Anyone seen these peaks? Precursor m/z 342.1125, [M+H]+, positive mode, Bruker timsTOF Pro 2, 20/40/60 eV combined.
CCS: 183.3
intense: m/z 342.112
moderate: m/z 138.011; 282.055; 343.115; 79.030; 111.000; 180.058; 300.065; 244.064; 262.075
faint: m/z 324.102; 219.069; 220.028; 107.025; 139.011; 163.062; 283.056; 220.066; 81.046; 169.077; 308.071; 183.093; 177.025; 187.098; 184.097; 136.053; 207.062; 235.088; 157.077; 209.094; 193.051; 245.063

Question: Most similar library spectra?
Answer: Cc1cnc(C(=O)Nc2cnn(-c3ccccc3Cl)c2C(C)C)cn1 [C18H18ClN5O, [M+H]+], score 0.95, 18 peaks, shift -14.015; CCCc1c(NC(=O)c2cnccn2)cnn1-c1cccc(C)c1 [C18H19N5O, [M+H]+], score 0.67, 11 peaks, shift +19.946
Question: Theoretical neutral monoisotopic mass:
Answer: 341.1043
Question: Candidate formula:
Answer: C17H16ClN5O
Question: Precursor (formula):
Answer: C17H17ClN5O+
Question: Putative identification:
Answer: N-[1-(4-chlorophenyl)-5-(propan-2-yl)-1H-pyrazol-4-yl]pyrazine-2-carboxamide
Question: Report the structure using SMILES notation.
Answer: CC(C)c1c(NC(=O)c2cnccn2)cnn1-c1ccc(Cl)cc1
